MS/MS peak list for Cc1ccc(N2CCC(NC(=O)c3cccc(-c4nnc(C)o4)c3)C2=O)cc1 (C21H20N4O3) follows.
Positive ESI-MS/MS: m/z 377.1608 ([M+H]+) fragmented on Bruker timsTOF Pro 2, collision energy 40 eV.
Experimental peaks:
abundant [30-100%]: 187.0509 [C10H7N2O2+]. less abundant [5-30%]: 159.0560 [C9H7N2O+] 174.0923 [C11H12NO+] 118.0297 [C7H4NO+] 90.0351 [C6H4N+] 146.0974 [C10H12N+] 120.0819 [C8H10N+]. low abundance [0-5%]: 146.0607 [C9H8NO+].
Ion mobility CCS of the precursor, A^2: 201.6
